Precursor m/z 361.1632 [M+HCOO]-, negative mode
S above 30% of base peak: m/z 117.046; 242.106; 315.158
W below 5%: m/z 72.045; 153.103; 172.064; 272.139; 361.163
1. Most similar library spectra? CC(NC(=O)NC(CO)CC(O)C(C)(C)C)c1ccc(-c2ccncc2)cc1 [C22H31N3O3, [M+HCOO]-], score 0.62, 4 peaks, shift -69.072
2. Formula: C15H20N6O2
3. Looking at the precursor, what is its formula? C16H21N6O4-
4. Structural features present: amide, alcohol, benzene ring, piperidine
5. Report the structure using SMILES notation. CNC(=O)CC1(O)CCCN(c2nnnn2-c2ccccc2)C1
6. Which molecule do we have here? 2-[3-hydroxy-1-(1-phenyl-1H-1,2,3,4-tetrazol-5-yl)piperidin-3-yl]-N-methylacetamide
7. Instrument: Bruker timsTOF Pro 2
8. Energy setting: 20/40/60 eV combined
9. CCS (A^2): 179.2
